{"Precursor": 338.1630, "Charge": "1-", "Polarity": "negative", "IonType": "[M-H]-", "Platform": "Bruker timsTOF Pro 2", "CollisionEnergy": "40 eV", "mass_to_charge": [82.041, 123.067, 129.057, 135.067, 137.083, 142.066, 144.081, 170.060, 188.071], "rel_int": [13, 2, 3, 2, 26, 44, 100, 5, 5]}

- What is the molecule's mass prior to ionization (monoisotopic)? 339.1695
- Annotated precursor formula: C18H20N5O2-
- What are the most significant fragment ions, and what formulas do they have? 170.060 C11H8NO-; 144.081 C10H10N-; 142.066 C10H8N-; 137.083 C6H9N4-; 82.041 C3H4N3-
- The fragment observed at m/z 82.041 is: C3H4N3-
- Single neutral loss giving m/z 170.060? C7H12N4O
- Molecular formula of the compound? C18H21N5O2
- Compute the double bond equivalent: 11
- Which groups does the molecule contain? amide; benzene ring; indole; morpholine
- Structure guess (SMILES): Cc1cccc2[nH]cc(CC(=O)N3CCOCC3c3ncnn3C)c12
